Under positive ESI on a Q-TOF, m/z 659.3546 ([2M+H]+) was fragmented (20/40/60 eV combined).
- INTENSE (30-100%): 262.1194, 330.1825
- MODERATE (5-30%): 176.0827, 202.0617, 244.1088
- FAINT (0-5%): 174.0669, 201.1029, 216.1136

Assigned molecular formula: C18H23N3O3
Please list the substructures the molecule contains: amide, benzene ring
Structure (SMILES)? CCC(OC1CCCC1)C(=O)Nc1cccc(-c2nnc(C)o2)c1
